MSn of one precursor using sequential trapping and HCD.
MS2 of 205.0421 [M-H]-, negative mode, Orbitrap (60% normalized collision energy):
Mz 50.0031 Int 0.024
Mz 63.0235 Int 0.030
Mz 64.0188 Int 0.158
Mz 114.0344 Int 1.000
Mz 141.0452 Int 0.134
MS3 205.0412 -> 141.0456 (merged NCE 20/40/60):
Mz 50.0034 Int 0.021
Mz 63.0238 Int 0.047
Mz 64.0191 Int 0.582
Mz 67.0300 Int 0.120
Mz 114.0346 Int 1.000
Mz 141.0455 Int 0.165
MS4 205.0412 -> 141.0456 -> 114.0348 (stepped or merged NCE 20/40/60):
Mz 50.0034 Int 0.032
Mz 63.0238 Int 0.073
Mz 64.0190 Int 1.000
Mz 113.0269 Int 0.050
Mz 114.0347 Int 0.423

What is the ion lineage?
C10H6FN2O2- -(CHFO2)-> C9H5N2- -(CHN)-> C8H4N-
Formula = C10H7FN2O2
Smiles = c1(F)cc(C(=O)O)ccc1-n1cccn1
